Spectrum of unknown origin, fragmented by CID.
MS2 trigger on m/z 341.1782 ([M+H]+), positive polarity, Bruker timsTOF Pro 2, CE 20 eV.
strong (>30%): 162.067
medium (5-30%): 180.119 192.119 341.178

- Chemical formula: C19H21FN4O
- Top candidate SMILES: COc1ccc2nc(CN3CCC(c4cccc(F)c4)CC3)[nH]c2n1
